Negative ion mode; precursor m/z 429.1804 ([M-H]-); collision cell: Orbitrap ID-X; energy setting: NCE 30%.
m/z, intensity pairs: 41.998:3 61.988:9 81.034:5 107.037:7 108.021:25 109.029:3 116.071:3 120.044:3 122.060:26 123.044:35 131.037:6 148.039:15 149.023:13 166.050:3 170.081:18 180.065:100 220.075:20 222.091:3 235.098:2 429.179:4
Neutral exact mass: 430.1893. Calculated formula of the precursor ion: C26H25N2O4-. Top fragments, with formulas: 180.065 C9H10NO3-; 123.044 C7H7O2-; 122.060 C7H8NO-. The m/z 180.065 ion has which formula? C9H10NO3-. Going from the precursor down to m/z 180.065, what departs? C17H15NO. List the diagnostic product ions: 41.998 = cyanate. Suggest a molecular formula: C26H26N2O4. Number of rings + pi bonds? 15. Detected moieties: amide; methoxy; benzene ring; indole. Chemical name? N-[2-(1H-indol-3-yl)-2-(4-methoxyphenyl)ethyl]-2-(2-methoxyphenoxy)acetamide. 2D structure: COc1ccc(C(CNC(=O)COc2ccccc2OC)c2c[nH]c3ccccc23)cc1.
